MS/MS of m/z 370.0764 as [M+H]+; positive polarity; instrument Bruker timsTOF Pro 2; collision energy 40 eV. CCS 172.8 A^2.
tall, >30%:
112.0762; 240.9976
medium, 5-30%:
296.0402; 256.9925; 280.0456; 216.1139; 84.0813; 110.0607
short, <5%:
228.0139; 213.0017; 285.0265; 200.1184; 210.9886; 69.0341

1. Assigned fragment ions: 296.0402 C12H15BrN3O+, 280.0456 C12H15BrN3+, 256.9925 C9H10BrN2O2+, 240.9976 C9H10BrN2O+, 216.1139 C12H14N3O+, 112.0762 C6H10NO+, 110.0607 C6H8NO+, 84.0813 C5H10N+
2. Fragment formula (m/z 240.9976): C9H10BrN2O+
3. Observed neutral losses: C3H6O2 (C3H6O2 (methyl acetate or propionic acid)) to 296.0402
4. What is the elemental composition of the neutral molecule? C15H20BrN3O3
5. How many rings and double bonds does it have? 7
6. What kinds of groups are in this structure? ester; lactam; aniline nitrogen; pyridine; aryl bromide
7. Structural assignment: CCOC(=O)c1nc(N(C)CCN2CCCC2=O)ccc1Br
